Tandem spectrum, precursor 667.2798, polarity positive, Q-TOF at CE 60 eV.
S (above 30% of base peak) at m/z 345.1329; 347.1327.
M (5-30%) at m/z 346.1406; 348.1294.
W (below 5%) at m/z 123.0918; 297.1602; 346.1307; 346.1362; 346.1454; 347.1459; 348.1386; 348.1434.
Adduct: [2M+Na]+
Formula: C17H23ClN2O2
Groups: amide; lactam; benzene ring; aryl chloride
Smiles: CC(C)N(Cc1cccc(Cl)c1)C(=O)CC1CCCC(=O)N1
